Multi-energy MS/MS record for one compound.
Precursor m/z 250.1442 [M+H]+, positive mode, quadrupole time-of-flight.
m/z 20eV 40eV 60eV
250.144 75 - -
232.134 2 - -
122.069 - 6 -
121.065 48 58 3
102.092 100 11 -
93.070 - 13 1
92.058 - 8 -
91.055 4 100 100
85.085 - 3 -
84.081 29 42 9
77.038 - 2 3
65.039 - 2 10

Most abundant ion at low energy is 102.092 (C5H12NO+); at high energy it is 91.055 (C7H7+).
Q: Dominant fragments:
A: 121.065 C8H9O+; 102.092 C5H12NO+; 93.070 C7H9+; 91.055 C7H7+; 84.081 C5H10N+; 65.039 C5H5+
Q: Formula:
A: C14H19NO3
Q: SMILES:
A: c1cccc(CC(=O)N2CCCC(O)C2)c1OC
